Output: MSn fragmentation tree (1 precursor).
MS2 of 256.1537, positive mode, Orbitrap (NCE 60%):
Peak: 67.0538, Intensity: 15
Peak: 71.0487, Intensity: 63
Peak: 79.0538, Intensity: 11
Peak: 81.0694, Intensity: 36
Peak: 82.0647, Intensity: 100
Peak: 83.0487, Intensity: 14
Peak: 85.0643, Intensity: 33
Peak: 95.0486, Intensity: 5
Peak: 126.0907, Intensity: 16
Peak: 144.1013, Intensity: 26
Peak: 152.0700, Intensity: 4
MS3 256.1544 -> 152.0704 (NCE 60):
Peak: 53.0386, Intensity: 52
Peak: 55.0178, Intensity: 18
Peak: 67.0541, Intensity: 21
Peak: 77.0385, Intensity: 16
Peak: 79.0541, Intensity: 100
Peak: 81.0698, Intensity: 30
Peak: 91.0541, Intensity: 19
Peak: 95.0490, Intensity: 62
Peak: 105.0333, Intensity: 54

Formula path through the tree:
C13H22NO4+ -(C5H12O2)-> C8H10NO2+
Question: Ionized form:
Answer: [M+H]+
Question: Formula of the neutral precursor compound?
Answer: C13H21NO4
Question: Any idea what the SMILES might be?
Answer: O=C(O)CC1CCN(C(=O)CC2CCCO2)CC1
